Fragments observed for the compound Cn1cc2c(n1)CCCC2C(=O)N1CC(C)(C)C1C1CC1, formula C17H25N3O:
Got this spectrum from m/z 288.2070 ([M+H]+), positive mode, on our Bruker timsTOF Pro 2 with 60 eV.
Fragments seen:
135.092 (100) C8H11N2+, 121.076 (42) C7H9N2+, 108.068 (41) C6H8N2+, 107.063 (26) C6H7N2+, 94.066 (23) C6H8N+, 93.045 (20) C5H5N2+, 108.081 (14) C7H10N+
